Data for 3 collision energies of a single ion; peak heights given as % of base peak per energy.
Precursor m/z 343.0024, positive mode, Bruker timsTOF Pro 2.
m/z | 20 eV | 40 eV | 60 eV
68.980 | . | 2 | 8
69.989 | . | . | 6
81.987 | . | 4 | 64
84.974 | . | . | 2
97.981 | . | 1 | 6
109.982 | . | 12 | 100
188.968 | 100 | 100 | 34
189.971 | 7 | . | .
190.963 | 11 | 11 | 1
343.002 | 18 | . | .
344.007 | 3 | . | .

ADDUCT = [M+H]+
FRAGMENTS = 81.987 C4H2S+
FORMULA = C13H8F2N2O3S2
SMILES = n1oc(-c2csc(S(C)(=O)=O)c2)nc1-c1cc(F)cc(F)c1
NAME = 3-(3,5-difluorophenyl)-5-(5-methanesulfonylthiophen-3-yl)-1,2,4-oxadiazole
